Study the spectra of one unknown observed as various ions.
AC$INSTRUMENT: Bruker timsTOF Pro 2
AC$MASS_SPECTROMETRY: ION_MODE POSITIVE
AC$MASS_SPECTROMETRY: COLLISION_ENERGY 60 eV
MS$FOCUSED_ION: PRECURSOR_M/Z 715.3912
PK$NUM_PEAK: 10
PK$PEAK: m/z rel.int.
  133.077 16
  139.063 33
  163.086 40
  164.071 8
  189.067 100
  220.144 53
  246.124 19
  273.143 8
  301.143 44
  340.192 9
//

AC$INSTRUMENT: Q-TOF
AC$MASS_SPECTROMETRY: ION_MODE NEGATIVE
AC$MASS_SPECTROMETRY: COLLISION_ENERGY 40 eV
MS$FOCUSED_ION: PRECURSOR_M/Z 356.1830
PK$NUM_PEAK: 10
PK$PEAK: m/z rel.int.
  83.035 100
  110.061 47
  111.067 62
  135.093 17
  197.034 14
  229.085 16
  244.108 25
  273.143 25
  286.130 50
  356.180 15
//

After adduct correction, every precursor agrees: 357.1920 from 715.3912 as [2M+H]+, 357.1903 from 356.1830 as [M-H]-.
Which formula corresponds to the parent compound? C17H23N7O2. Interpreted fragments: from the [2M+H]+ precursor, 246.124 C13H16N3O2+, 220.144 C12H18N3O+, 189.067 C10H9N2O2+, 163.086 C9H11N2O+, 139.063 C5H7N4O+. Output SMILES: CCn1cnnc1NC(=O)C1CCC(=O)N(C2CC2)C1c1nccn1C.
